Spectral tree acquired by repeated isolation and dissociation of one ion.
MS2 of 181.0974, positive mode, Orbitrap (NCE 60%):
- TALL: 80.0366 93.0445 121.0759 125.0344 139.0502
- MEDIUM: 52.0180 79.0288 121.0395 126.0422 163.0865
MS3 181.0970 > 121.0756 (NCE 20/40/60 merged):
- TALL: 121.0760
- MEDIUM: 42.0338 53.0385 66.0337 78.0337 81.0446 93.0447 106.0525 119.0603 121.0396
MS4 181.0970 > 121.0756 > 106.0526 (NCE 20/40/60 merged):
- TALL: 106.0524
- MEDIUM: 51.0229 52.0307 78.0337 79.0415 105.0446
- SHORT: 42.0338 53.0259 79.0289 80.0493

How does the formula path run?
C9H13N2O2+ -(C2H4O2)-> C7H9N2+ -(CH3)-> C6H6N2+
Adduct: [M+H]+
Formula: C9H12N2O2
Smiles: CC1CCCc2ncc(C(=O)O)n21
